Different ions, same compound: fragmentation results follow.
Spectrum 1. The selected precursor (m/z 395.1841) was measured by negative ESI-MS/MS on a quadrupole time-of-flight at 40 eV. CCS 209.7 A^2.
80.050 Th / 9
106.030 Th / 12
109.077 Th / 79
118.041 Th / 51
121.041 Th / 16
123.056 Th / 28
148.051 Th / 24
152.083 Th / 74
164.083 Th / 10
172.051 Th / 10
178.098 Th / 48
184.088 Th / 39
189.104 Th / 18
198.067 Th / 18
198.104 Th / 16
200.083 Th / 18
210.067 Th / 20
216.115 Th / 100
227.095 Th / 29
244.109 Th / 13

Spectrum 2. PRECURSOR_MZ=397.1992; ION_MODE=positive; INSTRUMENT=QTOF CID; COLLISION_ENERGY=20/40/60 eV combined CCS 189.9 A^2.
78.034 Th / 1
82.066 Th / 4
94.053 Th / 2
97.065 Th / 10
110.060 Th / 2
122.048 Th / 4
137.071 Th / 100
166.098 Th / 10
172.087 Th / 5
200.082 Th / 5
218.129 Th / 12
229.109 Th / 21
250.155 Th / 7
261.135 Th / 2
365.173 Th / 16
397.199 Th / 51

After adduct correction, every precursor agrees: 396.1914 from 395.1841 as [M-H]-; 396.1919 from 397.1992 as [M+H]+.
{"formula": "C20H24N6O3", "fragments": "from the [M-H]- precursor, 216.115 C12H14N3O-; 178.098 C9H12N3O-; 152.083 C7H10N3O-; 118.041 C6H4N3-; 109.077 C6H9N2-", "smiles": "COC1(c2nc(-c3ccccn3)no2)CCN(C(=O)c2cc(C(C)C)[nH]n2)CC1"}
